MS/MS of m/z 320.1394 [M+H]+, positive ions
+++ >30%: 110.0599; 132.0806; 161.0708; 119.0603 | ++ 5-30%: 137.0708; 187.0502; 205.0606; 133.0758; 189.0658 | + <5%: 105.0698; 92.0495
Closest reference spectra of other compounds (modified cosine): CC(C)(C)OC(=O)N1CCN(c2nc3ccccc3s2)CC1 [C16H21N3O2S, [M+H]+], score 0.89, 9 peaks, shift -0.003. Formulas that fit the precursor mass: C19H17N3O2 (+0.1 ppm), C10H19FN7O2P (-0.2 ppm), C12H22F4NO2P (-1.0 ppm), C12H14FN9O (+5.0 ppm); 21 CHNOPSFCl formulas within 5 ppm. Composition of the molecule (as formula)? C19H17N3O2. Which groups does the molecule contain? amide; benzene ring; pyridine; pyrimidine. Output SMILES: Cc1ccc2ncc(C(=O)N3CCc4ccccc4C3)c(=O)n2c1. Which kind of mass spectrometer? Orbitrap ID-X. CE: 60% (normalized).
